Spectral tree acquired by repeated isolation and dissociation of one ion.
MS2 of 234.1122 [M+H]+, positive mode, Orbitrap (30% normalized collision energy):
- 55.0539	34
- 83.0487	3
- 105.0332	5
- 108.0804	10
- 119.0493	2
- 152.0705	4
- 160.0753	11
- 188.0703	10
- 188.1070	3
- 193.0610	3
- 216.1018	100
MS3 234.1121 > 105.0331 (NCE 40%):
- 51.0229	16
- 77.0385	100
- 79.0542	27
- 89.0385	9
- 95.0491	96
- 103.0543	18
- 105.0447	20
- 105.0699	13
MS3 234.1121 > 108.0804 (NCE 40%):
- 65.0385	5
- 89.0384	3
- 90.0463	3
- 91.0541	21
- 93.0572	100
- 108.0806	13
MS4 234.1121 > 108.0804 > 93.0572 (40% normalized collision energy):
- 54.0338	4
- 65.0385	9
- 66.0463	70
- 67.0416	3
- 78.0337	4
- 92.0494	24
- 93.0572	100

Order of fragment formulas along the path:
C13H16NO3+ -(C6H11NO2)-> C7H5O+
C13H16NO3+ -(C6H6O3)-> C7H10N+ -(CH3)-> C6H7N+
Write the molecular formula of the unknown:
C13H15NO3
What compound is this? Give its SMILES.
c1(NC(=O)C2CCC2)cc(C(=O)O)ccc1C
What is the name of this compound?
3-[(cyclobutylcarbonyl)amino]-4-methylbenzoic acid
